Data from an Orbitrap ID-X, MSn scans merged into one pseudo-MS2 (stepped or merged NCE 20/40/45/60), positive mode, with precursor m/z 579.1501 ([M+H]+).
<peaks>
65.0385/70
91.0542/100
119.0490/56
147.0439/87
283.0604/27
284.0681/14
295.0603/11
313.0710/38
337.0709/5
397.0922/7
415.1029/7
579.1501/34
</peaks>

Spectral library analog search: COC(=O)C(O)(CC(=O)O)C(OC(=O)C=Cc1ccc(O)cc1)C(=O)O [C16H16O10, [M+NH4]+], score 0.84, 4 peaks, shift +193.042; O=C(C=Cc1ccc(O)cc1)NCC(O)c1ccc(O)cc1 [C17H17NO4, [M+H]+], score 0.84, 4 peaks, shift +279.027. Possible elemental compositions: C30H26O12 (+0.7 ppm), C30H20F2N8OS (-3.6 ppm), C17H30ClF2N8O6PS (+4.3 ppm), C21H29ClFN6O8P (-5.0 ppm); 422 CHNOPSFCl formulas within 5 ppm. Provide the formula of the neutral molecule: C30H26O12. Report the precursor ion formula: C30H27O12+. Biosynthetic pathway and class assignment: Shikimates and Phenylpropanoids; Flavonoids; Flavones. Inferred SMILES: O=C(C=Cc1ccc(O)cc1)OC1C(c2c(O)cc(O)c3c(=O)cc(-c4ccc(O)cc4)oc23)OC(CO)C(O)C1O. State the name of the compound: Vitexin 2''-O-p-coumarate. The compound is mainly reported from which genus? Trigonella.
